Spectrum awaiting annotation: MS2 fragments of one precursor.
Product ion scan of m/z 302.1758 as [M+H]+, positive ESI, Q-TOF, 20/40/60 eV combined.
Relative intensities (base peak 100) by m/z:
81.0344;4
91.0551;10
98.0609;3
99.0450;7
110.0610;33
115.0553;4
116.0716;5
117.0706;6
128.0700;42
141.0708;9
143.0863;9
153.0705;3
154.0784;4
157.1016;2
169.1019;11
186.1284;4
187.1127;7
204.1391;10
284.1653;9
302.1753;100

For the [M+H]+ case the neutral comes to 302.1758 - 1.0073 = 301.1685 Da.
Of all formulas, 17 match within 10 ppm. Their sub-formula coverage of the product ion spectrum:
C18H23NO3 +2.4 ppm, 100%
C12H24N5O2P +5.9 ppm, 85%
C11H20FN7O2 +7.5 ppm, 88%
Assigned: C18H23NO3; ppm error +2.4; rings + double bonds 8.
How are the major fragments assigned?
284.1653 C18H22NO2+, loss of water (H2O)
204.1391 C13H18NO+, loss of C5H6O2
187.1127 C13H15O+, loss of C5H9NO2
169.1019 C13H13+, loss of C5H11NO3
143.0863 C11H11+, loss of C7H13NO3
141.0708 C11H9+, loss of C7H15NO3
128.0700 C6H10NO2+, loss of C12H14O
110.0610 C6H8NO+, loss of C12H16O2
91.0551 C7H7+, loss of C11H17NO3; benzyl/tropylium
Substructure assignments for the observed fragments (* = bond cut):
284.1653 *C1CC(C(=O)N2CC3(CCOCC3)C2c2ccccc2)C1
204.1391 *N1CC2(CCOCC2)C1c1ccccc1
187.1127 *CC1(C(*)c2ccccc2)CCOCC1
128.0700 *CN(*)C(=O)C1CC(O)C1
These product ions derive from c1ccccc1C1N(C(=O)C2CC(O)C2)CC12CCOCC2, molecular formula C18H23NO3.
